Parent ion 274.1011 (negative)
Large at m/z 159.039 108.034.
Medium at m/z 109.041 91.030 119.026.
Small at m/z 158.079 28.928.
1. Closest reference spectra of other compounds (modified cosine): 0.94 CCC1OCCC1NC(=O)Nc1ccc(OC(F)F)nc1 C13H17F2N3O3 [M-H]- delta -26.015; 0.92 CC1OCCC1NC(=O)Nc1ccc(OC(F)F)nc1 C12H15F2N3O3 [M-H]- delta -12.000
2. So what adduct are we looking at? [M-H]-
3. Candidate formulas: C11H15F2N3O3 (+0.8 ppm), C12H19FNO3P (-1.0 ppm), C11H15F6N (-9.1 ppm); 25 CHNOPSFCl formulas within 10 ppm
4. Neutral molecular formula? C11H15F2N3O3
5. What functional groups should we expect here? alcohol; urea; pyridine
6. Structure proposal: CC(C)(CO)NC(=O)Nc1ccc(OC(F)F)nc1
7. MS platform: Bruker timsTOF Pro 2
8. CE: 40 eV
9. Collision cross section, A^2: 171.2
